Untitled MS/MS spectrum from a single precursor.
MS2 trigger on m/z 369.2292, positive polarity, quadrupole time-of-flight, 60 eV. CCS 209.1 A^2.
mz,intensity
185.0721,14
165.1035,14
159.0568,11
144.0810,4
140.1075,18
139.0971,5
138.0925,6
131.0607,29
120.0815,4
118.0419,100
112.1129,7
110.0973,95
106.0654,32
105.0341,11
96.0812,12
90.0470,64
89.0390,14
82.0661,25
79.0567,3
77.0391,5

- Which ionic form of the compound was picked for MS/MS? [M+H]+
- Which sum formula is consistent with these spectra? C21H28N4O2
- Groups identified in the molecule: tertiary amine, benzene ring, piperidine, morpholine, pyrrolidine
- Enter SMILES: c1cc(-c2nc(C3CN4CCCCC4CO3)no2)ccc1CN1CCCC1
